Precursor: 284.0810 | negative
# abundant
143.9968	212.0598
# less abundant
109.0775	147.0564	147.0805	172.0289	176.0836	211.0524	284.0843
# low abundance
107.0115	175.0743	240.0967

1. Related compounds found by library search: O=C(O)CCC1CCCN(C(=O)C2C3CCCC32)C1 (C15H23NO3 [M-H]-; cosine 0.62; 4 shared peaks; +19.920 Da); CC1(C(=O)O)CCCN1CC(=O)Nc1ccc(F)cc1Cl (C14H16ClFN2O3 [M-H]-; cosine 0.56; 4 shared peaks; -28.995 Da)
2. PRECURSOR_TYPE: [M-H]-
3. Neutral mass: 285.0880
4. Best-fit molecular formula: C12H16ClN3O3
5. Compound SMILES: C(C)Oc1nc(N2CCC(C(=O)O)CC2)ncc1Cl
6. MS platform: Bruker timsTOF Pro 2
7. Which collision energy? 40 eV
8. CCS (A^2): 184.1
